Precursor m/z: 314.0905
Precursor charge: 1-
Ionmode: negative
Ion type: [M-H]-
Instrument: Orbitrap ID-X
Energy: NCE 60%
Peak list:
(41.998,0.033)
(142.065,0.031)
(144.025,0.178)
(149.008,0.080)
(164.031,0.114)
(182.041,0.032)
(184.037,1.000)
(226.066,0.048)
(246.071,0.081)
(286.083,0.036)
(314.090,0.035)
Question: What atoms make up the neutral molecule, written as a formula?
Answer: C17H12F3N3
Question: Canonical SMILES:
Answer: FC(F)(F)c1cccc(Nc2ccc(-c3ccccc3)nn2)c1
